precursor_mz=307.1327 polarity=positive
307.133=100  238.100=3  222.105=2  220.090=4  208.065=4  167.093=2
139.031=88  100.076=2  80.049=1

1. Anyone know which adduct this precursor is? [M+H]+
2. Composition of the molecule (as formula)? C15H19ClN4O
3. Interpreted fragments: 238.100 C13H17ClNO+, 220.090 C13H15ClN+, 139.031 C8H8Cl+
4. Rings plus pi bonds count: 8
5. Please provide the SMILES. c1c(CN2CCC(O)(Cn3ccnn3)C2)ccc(Cl)c1C
6. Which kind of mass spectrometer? Bruker timsTOF Pro 2
7. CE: 20 eV
8. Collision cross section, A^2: 170.7
